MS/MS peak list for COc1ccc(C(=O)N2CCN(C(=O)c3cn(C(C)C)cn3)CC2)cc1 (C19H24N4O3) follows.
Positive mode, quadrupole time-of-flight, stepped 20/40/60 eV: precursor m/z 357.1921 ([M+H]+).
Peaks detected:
(77.040 9) "C6H5+";
(92.027 5);
(95.025 9) "C4H3N2O+";
(107.050 8) "C7H7O+";
(135.045 100) "C8H7O2+";
(137.072 9) "C7H9N2O+";
(357.193 53) "C19H25N4O3+"
